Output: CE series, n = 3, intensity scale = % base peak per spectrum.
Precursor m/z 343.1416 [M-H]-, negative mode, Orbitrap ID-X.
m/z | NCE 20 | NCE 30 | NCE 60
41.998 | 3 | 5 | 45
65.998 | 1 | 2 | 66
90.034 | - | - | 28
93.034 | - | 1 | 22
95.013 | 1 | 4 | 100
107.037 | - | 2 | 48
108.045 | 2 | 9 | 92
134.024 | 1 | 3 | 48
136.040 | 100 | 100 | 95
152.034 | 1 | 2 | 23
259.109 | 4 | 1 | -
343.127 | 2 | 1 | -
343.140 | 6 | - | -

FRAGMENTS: 136.040 C7H6NO2-, 107.037 C4H3N4-, 93.034 C6H5O-, 65.998 C3NO-, 41.998 CNO-
FORMULA: C17H20N4O4
SMILES: Cc1noc(C2(NC(=O)Nc3ccc4c(c3)OCO4)CCCCC2)n1
